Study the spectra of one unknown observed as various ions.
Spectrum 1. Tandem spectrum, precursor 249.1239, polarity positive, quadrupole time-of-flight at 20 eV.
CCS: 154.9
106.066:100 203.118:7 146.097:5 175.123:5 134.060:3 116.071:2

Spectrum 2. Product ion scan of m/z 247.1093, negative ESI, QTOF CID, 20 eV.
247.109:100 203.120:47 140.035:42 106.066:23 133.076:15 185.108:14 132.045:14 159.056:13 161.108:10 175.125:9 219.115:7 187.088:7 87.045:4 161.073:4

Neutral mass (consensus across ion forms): 248.1166 from 249.1239 as [M+H]+, 248.1166 from 247.1093 as [M-H]-
formula	C13H16N2O3
fragments	from the [M+H]+ precursor, 203.118 C12H15N2O+, 175.123 C11H15N2+, 146.097 C10H12N+, 106.066 C7H8N+
smiles	CCC(C(=O)O)N1CC(=O)Nc2ccccc2C1
